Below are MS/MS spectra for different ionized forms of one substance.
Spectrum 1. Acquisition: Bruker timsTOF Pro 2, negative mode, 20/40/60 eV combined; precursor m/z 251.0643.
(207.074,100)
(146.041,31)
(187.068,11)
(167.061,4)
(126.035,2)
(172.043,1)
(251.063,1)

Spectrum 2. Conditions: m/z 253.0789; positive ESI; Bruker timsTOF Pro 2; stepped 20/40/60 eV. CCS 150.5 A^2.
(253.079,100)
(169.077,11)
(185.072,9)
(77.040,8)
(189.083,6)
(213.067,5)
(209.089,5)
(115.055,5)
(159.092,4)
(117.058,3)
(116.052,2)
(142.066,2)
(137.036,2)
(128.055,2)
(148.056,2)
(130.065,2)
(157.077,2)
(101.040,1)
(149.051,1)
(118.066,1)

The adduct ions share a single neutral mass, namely 252.0716 from 251.0643 as [M-H]-, 252.0716 from 253.0789 as [M+H]+.
1. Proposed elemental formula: C12H10F2N2O2
2. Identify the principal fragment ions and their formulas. from the [M+H]+ precursor, 213.067 C12H9N2O2+, 209.089 C11H11F2N2+, 159.092 C10H11N2+
3. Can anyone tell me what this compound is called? 5-(difluoromethyl)-3-methyl-1-phenyl-1H-pyrazole-4-carboxylic acid
4. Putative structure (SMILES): Cc1nn(-c2ccccc2)c(C(F)F)c1C(=O)O
